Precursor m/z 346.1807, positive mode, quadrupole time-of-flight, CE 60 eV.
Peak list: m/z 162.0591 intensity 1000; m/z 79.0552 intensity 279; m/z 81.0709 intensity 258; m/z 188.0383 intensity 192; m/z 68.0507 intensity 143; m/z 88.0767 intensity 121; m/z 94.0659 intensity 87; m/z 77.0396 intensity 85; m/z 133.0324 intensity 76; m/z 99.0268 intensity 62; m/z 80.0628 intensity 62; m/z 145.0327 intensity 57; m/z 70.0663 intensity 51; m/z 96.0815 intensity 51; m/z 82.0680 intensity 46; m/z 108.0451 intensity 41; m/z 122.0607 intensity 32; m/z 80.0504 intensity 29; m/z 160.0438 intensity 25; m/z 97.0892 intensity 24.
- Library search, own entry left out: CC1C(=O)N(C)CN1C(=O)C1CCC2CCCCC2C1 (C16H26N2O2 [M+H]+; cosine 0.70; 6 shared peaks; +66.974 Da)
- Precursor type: [M+H]+
- Molecule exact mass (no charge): 345.1722
- Which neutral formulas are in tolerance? C23H23NO2 (+1.6 ppm), C20H24FNO3 (-1.7 ppm), C15H27N3O4S (+3.5 ppm), C16H20FN7O (+6.0 ppm), C12H29ClFN5OS (-9.0 ppm); 46 CHNOPSFCl formulas within 10 ppm
- Which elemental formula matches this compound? C15H27N3O4S
- Please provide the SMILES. CC(C)(CNC(=O)N1CC2CCS(=O)(=O)C2C1)N1CCOCC1
